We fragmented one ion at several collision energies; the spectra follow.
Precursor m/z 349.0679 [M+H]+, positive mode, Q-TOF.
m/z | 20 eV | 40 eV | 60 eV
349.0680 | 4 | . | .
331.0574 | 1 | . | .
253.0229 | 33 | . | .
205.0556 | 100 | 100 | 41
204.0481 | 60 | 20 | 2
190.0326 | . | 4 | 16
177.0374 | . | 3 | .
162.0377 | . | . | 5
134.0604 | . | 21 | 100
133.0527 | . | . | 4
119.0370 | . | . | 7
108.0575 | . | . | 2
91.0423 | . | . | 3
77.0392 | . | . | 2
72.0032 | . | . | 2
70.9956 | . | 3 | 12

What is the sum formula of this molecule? C16H16N2O3S2
Predicted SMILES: COc1ccc(-c2nc(CS(=O)Cc3cc(C)no3)cs2)cc1
Chemical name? 5-({[2-(4-methoxyphenyl)-1,3-thiazol-4-yl]methanesulfinyl}methyl)-3-methyl-1,2-oxazole
